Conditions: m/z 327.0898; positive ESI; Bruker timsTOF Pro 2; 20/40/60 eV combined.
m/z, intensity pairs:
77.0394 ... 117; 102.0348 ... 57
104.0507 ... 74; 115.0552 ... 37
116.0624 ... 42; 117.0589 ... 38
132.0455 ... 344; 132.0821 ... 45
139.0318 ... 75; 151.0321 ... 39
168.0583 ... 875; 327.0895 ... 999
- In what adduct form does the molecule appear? [M+H]+
- Elemental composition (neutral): C18H15ClN2O2
- Elucidated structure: C(=O)(Cc1noc2ccccc12)N1CCc2c(Cl)cccc2C1
